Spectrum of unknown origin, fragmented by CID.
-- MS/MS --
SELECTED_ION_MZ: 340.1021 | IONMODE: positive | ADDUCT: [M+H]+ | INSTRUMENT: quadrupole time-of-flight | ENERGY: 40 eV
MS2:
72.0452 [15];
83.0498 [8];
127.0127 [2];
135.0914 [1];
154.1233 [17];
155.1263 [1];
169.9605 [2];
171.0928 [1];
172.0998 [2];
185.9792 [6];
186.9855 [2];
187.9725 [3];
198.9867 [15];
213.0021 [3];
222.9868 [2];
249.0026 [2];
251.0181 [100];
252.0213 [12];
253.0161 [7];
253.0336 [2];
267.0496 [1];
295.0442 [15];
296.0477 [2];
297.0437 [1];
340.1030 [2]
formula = C15H22BrN3O
smiles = Cc1nc(N2CCC(CC(=O)N(C)C)CC2)ccc1Br
